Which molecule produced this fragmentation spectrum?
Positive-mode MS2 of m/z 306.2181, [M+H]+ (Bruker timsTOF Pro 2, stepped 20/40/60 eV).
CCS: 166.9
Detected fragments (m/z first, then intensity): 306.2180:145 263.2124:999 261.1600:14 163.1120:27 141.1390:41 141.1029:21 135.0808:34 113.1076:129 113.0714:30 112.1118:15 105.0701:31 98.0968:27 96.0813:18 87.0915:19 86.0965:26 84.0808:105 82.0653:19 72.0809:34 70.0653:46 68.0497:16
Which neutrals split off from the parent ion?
CHNO (isocyanic acid) to 263.2124
Formula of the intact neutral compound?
C17H27N3O2
Best-matching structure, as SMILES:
N1(CCCOc2c(C)cccc2C)CCCN(C(N)=O)CC1
